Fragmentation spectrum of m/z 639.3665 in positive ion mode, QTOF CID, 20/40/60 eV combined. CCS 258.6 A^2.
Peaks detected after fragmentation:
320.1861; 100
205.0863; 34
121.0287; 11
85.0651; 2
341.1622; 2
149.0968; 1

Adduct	[2M+H]+
Formula	C18H25NO4
Fragments	320.1861 C18H26NO4+, 205.0863 C12H13O3+, 121.0287 C7H5O2+
Name	2,2-dimethyl-4-{4-[(oxolan-2-yl)methoxy]benzoyl}morpholine
Smiles	CC1(C)CN(C(=O)c2ccc(OCC3CCCO3)cc2)CCO1
